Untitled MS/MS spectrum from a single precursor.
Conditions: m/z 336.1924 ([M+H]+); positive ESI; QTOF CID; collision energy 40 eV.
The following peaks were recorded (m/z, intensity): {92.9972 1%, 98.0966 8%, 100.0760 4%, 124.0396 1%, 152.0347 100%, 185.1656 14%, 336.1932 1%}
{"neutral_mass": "335.1845", "precursor_ion": "C17H26N3O4+", "fragments": "185.1656 C10H21N2O+, 152.0347 C7H6NO3+, 100.0760 C5H10NO+, 98.0966 C6H12N+", "diagnostic_ions": "100.0760 = methylene-morpholinium", "formula": "C17H25N3O4", "rdbe": "7", "groups": "amide; methoxy; tertiary amine; pyridine; piperidine; morpholine", "smiles": "COc1cc(=O)[nH]cc1C(=O)N1CCCC(CN2CCOCC2)C1", "name": "4-methoxy-5-[(3R)-3-[(morpholin-4-yl)methyl]piperidine-1-carbonyl]-1,2-dihydropyridin-2-one"}
